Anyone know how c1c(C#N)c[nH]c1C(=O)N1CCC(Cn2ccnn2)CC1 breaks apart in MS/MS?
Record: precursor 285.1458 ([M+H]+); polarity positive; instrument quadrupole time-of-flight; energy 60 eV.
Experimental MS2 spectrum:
• 98.0973 1.000
• 119.0247 0.184
• 91.0296 0.101
• 77.0393 0.034
• 105.0448 0.025
CCS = 178.9
